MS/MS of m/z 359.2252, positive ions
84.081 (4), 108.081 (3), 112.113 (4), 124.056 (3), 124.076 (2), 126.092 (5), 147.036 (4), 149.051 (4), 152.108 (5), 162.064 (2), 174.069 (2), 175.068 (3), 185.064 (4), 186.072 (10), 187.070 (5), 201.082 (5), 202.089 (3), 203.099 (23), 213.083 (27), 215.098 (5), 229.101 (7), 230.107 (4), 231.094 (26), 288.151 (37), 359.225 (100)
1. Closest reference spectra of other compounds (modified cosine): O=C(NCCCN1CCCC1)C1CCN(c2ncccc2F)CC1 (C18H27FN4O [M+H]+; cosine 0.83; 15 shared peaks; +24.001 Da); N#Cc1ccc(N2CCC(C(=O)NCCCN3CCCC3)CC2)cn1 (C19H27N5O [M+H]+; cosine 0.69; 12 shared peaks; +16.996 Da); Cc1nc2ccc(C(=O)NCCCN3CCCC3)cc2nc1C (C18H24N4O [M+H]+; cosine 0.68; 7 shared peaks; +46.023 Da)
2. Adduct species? [M+H]+
3. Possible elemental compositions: C20H27FN4O (+2.9 ppm), C20H30N4S (-3.3 ppm), C23H26N4 (+6.1 ppm), C17H31FN4OS (-6.5 ppm), C22H30O4 (+9.8 ppm); 33 CHNOPSFCl formulas within 10 ppm
4. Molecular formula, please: C20H27FN4O
5. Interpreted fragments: 288.151 C16H19FN3O+; 231.094 C13H12FN2O+; 213.083 C13H10FN2+; 203.099 C12H12FN2+; 186.072 C12H9FN+
6. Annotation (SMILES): N#Cc1cc(F)ccc1N1CCC(C(=O)NCCCN2CCCC2)CC1
7. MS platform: Bruker timsTOF Pro 2
8. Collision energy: 20/40/60 eV combined
9. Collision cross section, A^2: 185.1
